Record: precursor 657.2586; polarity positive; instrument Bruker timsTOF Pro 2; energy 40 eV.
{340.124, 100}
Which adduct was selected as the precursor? [2M+Na]+
Which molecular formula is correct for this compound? C17H17F2N3O
